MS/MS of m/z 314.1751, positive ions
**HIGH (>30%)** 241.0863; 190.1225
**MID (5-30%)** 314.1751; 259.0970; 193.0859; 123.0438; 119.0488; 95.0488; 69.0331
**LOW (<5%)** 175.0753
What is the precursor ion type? [M+H]+. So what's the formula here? C19H23NO3. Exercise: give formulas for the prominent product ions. 193.0859 C11H13O3+, 190.1225 C12H16NO+, 175.0753 C11H11O2+, 123.0438 C7H7O2+, 119.0488 C8H7O+, 95.0488 C6H7O+, 69.0331 C4H5O+. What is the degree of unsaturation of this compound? 9. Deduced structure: COc1ccccc1OCCCC(=O)Nc1ccc(C)c(C)c1. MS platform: Orbitrap ID-X. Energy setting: NCE 20%.
